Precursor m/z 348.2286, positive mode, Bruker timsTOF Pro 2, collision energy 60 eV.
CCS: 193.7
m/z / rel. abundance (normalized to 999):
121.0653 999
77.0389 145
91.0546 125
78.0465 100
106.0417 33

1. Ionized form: [M+H]+
2. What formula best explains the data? C19H29N3O3
3. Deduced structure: COc1ccc(CN(C)C(=O)NCCNC(=O)CC2CCCC2)cc1
4. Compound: 2-cyclopentyl-N-[2-({[(4-methoxyphenyl)methyl](methyl)carbamoyl}amino)ethyl]acetamide
